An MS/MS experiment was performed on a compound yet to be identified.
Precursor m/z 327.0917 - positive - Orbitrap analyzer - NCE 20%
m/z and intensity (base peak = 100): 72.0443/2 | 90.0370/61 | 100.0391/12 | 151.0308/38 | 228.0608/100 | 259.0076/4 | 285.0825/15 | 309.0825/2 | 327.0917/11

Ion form [M+H]+; neutral M computed as 327.0917 - 1.0073 = 326.0844.
Mass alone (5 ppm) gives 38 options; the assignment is C15H19ClN2O2S, error -3.5 ppm, RDBE 7.
Assigned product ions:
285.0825 C13H18ClN2OS+, loss of ketene (C2H2O)
228.0608 C11H15ClNS+, loss of C4H5NO2
151.0308 C9H8Cl+, loss of C6H12N2O2S
100.0391 C4H6NO2+, loss of C11H14ClNS
90.0370 C3H8NS+, loss of C12H12ClNO2
In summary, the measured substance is CC(=O)NCC(=O)N1CCSC(c2ccccc2Cl)CC1, of composition C15H19ClN2O2S.
Configuration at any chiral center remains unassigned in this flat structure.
